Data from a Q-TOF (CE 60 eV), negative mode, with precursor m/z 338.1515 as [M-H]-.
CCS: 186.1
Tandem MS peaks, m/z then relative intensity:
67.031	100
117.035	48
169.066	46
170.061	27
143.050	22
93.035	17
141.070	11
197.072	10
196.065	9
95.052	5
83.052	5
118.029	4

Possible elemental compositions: C14H24F3N3OS (-1.3 ppm), C19H21N3O3 (+1.4 ppm), C9H22FN9O2S (-4.0 ppm); 46 CHNOPSFCl formulas within 10 ppm. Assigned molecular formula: C19H21N3O3. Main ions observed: 170.061 C11H8NO-, 117.035 C8H5O-, 67.031 C3H3N2-. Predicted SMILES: O=C(NCC1CCCC1O)c1oc2ccccc2c1Cn1cccn1. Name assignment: N-{[(1S,2R)-2-hydroxycyclopentyl]methyl}-3-[(1H-pyrazol-1-yl)methyl]-1-benzofuran-2-carboxamide.
